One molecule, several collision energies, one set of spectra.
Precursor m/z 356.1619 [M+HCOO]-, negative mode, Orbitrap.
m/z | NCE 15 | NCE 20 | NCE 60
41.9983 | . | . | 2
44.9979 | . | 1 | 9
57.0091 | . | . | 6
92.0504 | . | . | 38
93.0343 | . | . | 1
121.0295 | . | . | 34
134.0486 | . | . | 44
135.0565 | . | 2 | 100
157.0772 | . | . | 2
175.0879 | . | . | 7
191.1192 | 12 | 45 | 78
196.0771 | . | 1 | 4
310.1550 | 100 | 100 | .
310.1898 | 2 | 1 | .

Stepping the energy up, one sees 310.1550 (C18H20N3O2-) lose its lead to 135.0565 (C7H7N2O-).
- Product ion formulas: 310.1550 C18H20N3O2-, 191.1192 C11H15N2O-, 135.0565 C7H7N2O-, 134.0486 C7H6N2O-, 92.0504 C6H6N-
- Give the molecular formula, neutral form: C18H21N3O2
- Which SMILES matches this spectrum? CC(C)(C)N(NC(=O)Nc1ccccc1)C(=O)c1ccccc1
